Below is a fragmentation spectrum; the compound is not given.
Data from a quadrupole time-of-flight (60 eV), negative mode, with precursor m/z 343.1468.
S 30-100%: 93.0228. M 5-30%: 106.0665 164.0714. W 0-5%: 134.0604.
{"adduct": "[M-H]-", "formula": "C19H21FN2O3", "smiles": "CC(C)(NC(=O)c1ccnc(OC2CCOC2)c1)c1cccc(F)c1", "name": "N-[2-(3-fluorophenyl)propan-2-yl]-2-(oxolan-3-yloxy)pyridine-4-carboxamide"}
